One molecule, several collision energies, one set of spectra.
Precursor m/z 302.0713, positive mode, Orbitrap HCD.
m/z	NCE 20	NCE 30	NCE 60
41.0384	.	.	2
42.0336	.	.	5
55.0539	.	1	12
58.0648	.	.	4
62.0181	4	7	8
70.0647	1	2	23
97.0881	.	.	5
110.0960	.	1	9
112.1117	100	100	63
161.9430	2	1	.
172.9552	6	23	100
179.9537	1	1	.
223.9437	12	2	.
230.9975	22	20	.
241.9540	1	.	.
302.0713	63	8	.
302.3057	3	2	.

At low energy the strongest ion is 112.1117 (C7H14N+), but at high energy 172.9552 (C7H3Cl2O+) outgrows it.
Adduct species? [M+H]+
Major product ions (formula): 230.9975 C10H9Cl2O2+, 172.9552 C7H3Cl2O+, 112.1117 C7H14N+, 70.0647 C4H8N+, 55.0539 C4H7+
Neutral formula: C14H17Cl2NO2
Give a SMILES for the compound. CC(CN1CCCC1)OC(=O)c1ccc(Cl)cc1Cl
